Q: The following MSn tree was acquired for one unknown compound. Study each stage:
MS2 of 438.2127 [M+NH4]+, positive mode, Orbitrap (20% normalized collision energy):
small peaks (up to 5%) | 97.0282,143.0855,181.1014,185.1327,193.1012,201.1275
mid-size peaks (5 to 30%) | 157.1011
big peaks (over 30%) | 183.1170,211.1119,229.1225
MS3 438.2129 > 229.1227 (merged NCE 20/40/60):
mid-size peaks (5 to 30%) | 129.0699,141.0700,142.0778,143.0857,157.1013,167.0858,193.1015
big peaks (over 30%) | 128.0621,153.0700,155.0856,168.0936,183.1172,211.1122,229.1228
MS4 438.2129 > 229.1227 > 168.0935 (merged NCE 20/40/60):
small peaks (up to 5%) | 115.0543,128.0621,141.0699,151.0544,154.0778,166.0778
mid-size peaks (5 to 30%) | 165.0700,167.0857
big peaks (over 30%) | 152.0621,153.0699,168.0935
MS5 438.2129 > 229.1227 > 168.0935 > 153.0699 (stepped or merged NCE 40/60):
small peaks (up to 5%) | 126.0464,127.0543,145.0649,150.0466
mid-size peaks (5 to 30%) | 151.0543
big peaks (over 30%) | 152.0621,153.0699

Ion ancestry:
C22H32NO8+ -(C7H15NO6)-> C15H17O2+
What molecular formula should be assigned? C22H28O8. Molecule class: Lipids and lipid-like molecules > Prenol lipids. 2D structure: OCC=C(CO)C(=O)OC1CC(C)=CCC(OC(C)=O)C(C)=CC2OC(=O)C(=C)C21.
